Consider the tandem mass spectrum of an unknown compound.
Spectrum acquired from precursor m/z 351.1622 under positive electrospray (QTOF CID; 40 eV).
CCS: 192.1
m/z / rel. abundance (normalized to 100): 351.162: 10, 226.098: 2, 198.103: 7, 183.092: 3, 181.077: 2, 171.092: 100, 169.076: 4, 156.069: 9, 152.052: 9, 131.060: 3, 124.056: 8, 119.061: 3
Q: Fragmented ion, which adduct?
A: [M+H]+
Q: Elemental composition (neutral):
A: C20H19FN4O
Q: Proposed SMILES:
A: C1CN(C(=O)N(C)c2ccc(F)cc2)CC=C1c1c[nH]c2ncccc12
